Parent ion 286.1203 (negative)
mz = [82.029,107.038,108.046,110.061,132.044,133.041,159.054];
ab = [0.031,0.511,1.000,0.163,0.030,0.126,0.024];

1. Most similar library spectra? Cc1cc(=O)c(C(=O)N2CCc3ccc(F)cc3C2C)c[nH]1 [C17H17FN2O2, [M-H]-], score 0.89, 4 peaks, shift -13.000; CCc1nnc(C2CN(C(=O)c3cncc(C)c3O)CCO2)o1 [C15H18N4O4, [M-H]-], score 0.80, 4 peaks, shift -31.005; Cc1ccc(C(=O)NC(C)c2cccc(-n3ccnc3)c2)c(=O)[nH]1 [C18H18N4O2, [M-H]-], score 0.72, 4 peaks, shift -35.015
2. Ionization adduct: [M-H]-
3. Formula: C15H17N3O3
4. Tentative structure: Cc1cc(C2CCCN2C(=O)c2cncc(C)c2O)on1
5. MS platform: Bruker timsTOF Pro 2
6. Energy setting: 60 eV
7. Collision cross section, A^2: 168.9
